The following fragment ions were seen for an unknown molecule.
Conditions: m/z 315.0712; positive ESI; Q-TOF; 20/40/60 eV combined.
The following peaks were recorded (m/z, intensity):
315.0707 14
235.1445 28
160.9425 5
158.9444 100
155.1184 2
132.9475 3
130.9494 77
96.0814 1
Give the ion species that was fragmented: [M+H]+. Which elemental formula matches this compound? C13H19BrN2O2. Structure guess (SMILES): NC(=O)CCC1CCCN(Cc2ccc(Br)o2)C1. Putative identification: 3-{1-[(5-bromofuran-2-yl)methyl]piperidin-3-yl}propanamide.
